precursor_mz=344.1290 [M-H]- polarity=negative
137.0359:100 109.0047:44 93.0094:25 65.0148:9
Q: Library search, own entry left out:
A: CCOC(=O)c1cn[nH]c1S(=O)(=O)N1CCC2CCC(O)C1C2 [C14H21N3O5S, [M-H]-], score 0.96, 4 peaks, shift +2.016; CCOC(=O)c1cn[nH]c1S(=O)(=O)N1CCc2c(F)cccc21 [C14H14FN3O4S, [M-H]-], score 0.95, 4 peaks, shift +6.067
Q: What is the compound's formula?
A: C14H23N3O5S
Q: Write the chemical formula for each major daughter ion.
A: 137.0359 C6H5N2O2-; 109.0047 C4HN2O2-; 93.0094 C4HN2O-
Q: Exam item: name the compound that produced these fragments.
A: ethyl 5-[(2-tert-butylmorpholin-4-yl)sulfonyl]-1H-pyrazole-4-carboxylate
Q: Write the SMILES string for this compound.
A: CCOC(=O)c1cn[nH]c1S(=O)(=O)N1CCOC(C(C)(C)C)C1
Q: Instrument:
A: Bruker timsTOF Pro 2
Q: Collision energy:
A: 60 eV
Q: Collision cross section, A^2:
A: 182.4
